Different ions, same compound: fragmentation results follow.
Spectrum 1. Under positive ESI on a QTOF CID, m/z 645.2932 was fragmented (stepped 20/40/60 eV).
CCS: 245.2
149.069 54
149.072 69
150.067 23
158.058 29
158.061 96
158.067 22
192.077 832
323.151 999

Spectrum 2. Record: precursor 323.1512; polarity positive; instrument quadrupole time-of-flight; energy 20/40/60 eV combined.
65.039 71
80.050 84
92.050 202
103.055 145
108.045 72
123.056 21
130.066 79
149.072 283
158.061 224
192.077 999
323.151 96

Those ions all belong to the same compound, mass 322.1430 from 645.2932 as [2M+H]+; 322.1439 from 323.1512 as [M+H]+.
Question: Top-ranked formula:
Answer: C18H18N4O2
Question: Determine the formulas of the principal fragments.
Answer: from the [2M+H]+ precursor, 323.151 C18H19N4O2+; 192.077 C9H10N3O2+; 158.061 C10H8NO+; 149.072 C8H9N2O+
Question: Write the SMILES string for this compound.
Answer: Cc1ccc2cc(C(=O)N3CCc4c(ncn(C)c4=O)C3)[nH]c2c1
